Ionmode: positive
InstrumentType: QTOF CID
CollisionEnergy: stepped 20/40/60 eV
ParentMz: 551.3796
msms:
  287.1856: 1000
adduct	[2M+Na]+
formula	C14H24N4O
rdbe	5
